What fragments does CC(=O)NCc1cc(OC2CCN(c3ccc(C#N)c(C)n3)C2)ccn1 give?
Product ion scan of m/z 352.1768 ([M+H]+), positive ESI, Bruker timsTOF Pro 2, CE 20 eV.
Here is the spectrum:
strong (>30%): 167.083 [C8H11N2O2+] 186.103 [C11H12N3+] 352.178 [C19H22N5O2+]
medium (5-30%): 125.072 [C6H9N2O+]
weak (<5%): 149.072 [C8H9N2O+]
